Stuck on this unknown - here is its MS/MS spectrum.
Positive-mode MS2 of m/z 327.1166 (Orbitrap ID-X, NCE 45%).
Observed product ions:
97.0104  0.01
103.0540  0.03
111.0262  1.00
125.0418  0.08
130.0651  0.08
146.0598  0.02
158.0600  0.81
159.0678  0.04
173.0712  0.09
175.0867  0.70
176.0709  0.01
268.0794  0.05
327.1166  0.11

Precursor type [M+H]+; M(neutral) = 327.1166 - 1.0073 = 326.1093 Da.
Mass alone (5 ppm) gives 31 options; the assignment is C18H18N2O2S, error +1.3 ppm, RDBE 11.
Peak-by-peak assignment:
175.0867 C10H11N2O+, loss of C8H8OS
173.0712 C10H9N2O+, loss of C8H10OS
159.0678 C10H9NO+, loss of C8H10NOS
158.0600 C10H8NO+, loss of C8H11NOS
130.0651 C9H8N+, loss of C9H11NO2S
125.0418 C7H9S+, loss of C11H10N2O2
111.0262 C6H7S+, loss of C12H12N2O2
These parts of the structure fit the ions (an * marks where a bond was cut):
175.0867 *NCc1cncc(-c2ccoc2)c1
173.0712 *NCc1cncc(-c2ccoc2)c1
159.0678 *Cc1cncc(-c2ccoc2)c1
158.0600 *Cc1cncc(-c2ccoc2)c1
This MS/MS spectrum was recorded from O=C(CCc1sccc1C)NCc1cncc(-c2ccoc2)c1, which has the formula C18H18N2O2S.
